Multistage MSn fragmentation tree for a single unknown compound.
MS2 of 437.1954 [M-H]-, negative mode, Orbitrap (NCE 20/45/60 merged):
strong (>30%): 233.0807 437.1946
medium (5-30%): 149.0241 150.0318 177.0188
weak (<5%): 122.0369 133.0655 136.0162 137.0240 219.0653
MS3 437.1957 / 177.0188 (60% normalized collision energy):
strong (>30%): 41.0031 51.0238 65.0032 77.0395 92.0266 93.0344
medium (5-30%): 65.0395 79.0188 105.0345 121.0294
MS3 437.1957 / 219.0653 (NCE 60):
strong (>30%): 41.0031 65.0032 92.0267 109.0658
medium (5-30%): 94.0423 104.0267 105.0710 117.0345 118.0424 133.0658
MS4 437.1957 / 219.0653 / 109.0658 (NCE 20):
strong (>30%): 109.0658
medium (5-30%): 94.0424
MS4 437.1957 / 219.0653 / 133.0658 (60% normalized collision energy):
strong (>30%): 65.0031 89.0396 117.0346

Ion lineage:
C26H29O6-, minus C17H24O2 gives C9H5O4-
C26H29O6-, minus C14H18O2 gives C12H11O4-, minus C5H2O3 gives C7H9O-
C26H29O6-, minus C14H18O2 gives C12H11O4-, minus C3H2O3 gives C9H9O-
{"formula": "C26H30O6", "np_class": "Shikimates and Phenylpropanoids / Isoflavonoids / Isoflavanones", "name": "Tomentosanol A", "smiles": "C=CC(C)(C)c1cc(C2COc3cc(O)c(CC=C(C)C)c(O)c3C2=O)c(OC)cc1O"}
